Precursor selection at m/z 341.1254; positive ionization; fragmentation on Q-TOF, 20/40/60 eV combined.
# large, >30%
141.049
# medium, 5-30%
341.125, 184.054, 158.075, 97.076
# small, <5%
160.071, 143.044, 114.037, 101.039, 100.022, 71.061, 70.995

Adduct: [M+H]+
Candidate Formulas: C9H17F5N4O4 (+3.3 ppm), C15H18F2N4OS (+3.5 ppm), C15H13FN8O (-4.4 ppm), C16H20O8 (+6.8 ppm), C10H18F6N4S (+7.3 ppm); 70 CHNOPSFCl formulas within 10 ppm
Formula: C15H18F2N4OS
Smiles: c1ccc(F)c(CCNC(=O)NCc2csc(N(C)C)n2)c1F
